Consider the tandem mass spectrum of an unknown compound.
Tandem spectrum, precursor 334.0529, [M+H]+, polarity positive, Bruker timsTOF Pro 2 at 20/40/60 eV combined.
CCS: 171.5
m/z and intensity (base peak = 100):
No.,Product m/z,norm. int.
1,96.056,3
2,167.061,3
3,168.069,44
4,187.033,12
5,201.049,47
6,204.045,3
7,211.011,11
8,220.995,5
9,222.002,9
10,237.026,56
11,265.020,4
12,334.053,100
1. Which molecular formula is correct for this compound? C14H12ClN5OS
2. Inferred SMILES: CC(C(=O)Nc1cccnc1-c1ccc(Cl)s1)n1cncn1
3. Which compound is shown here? N-[2-(5-chlorothiophen-2-yl)pyridin-3-yl]-2-(1H-1,2,4-triazol-1-yl)propanamide
